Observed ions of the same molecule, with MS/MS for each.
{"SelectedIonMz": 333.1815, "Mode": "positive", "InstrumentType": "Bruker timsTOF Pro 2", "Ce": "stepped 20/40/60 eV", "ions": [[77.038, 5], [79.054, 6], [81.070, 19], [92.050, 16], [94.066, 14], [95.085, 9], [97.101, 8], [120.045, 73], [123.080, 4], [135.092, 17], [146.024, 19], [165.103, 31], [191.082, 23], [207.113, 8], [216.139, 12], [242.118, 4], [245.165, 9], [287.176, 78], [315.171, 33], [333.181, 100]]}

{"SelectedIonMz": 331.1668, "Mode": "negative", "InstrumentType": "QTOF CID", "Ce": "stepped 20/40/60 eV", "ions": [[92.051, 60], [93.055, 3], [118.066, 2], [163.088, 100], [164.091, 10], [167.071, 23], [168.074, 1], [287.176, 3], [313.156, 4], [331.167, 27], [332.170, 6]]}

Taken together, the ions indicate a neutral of 332.1742 from 333.1815 as [M+H]+; 332.1741 from 331.1668 as [M-H]-.
Formula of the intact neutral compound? C18H24N2O4. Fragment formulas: from the [M+H]+ precursor, 315.171 C18H23N2O3+; 287.176 C17H23N2O2+; 191.082 C10H11N2O2+; 165.103 C9H13N2O+; 120.045 C7H6NO+. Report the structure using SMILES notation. CCNC(=O)c1ccc(NC(=O)CC2(C(=O)O)CCCCC2)cc1.
